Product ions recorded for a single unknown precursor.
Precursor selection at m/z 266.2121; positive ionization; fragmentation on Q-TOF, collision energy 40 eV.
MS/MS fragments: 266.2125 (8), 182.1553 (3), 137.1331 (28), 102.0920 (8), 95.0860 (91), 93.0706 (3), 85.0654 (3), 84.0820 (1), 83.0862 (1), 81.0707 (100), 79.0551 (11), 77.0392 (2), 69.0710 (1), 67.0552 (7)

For [M+H]+ the neutral molecule weighs 266.2121 - 1.0073 = 265.2048.
Searched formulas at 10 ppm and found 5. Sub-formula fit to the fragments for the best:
C9H27N7S -0.2 ppm, 1%
C13H28FNO3 -1.9 ppm, 3%
C16H27NO2 +2.4 ppm, 100%
C9H24FN7O +8.2 ppm, 6%
Under C16H27NO2, m/z 137.1331 reads as C10H17+; under C9H24FN7O it has no valid formula.
The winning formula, C16H27NO2, shows a +2.4 ppm deviation and RDBE 4.
Peak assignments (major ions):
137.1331 C10H17+, loss of C6H11NO2
102.0920 C5H12NO+, loss of C11H16O
95.0860 C7H11+, loss of C9H17NO2
85.0654 C5H9O+, loss of C11H19NO
81.0707 C6H9+, loss of C10H19NO2
79.0551 C6H7+, loss of C10H21NO2
67.0552 C5H7+, loss of C11H21NO2
Suggested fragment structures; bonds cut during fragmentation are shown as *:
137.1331 *C1CCC2CCCCC2C1
102.0920 *NC1COCC1C
85.0654 *C1COCC1C
81.0707 *C1CCCCC1*
The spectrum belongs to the C16H27NO2 compound O=C(NC1COCC1C)C1CCC2CCCCC2C1.
